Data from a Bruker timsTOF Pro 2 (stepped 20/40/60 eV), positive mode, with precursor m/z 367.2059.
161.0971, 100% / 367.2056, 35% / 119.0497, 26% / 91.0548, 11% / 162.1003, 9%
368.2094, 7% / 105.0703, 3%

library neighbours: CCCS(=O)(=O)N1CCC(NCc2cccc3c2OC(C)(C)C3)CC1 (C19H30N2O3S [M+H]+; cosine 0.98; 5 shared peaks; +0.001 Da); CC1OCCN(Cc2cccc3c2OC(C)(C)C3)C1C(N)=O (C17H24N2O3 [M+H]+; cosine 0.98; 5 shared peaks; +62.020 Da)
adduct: [M+H]+
neutral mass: 366.1977
candidate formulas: C19H30N2O3S (+2.5 ppm), C12H24F6N6 (+5.4 ppm), C9H25F3N8O4 (+9.7 ppm); 49 CHNOPSFCl formulas within 10 ppm
formula: C19H30N2O3S
smiles: CCCS(=O)(=O)NC1CCN(Cc2cccc3c2OC(C)(C)C3)CC1
